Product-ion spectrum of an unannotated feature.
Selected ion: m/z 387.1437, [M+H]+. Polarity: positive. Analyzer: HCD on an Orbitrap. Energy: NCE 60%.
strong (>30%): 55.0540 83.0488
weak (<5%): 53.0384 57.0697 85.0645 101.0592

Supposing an [M+H]+ ion, M works out to 387.1437 - 1.0073 = 386.1364 Da.
The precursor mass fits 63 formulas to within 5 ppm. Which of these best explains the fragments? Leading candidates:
C15H15FN10O2 +0.2 ppm, 100%
C21H22O7 -0.3 ppm, 100%
C22H26O2S2 -2.6 ppm, 100%
C16H22F4O6 +3.0 ppm, 100%
Tied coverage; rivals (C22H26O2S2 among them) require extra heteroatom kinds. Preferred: C21H22O7, -0.3 ppm, RDBE 11.
Peak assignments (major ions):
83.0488 C5H7O+, loss of C16H16O6
55.0540 C4H7+, loss of C17H16O7
Natural-product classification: Shikimates and Phenylpropanoids > Coumarins
Answer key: Ostruthol (C21H22O7); SMILES c1(=O)ccc2c(OCC(OC(=O)C(C)=CC)C(C)(C)O)c3ccoc3cc2o1
Positional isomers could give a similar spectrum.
